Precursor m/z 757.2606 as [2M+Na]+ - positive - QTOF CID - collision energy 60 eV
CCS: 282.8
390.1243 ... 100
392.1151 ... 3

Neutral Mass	367.1354
Formula	C20H21N3O2S
